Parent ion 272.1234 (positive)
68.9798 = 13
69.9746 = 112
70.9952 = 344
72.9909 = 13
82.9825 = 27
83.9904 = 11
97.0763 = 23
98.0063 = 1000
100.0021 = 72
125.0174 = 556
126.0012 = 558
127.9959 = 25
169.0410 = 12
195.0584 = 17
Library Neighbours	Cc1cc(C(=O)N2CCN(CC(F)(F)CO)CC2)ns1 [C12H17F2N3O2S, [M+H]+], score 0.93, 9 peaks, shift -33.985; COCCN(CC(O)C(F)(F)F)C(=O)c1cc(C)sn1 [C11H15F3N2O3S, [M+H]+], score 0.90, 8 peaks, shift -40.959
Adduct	[M+H]+
Formula	C12H18FN3OS
Fragments	126.0012 C5H4NOS+; 98.0063 C4H4NS+
Smiles	Cc1cc(C(=O)N2CCN(CCCF)CC2)ns1
Instrument	Bruker timsTOF Pro 2
Collision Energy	60 eV
Ccs	163.1
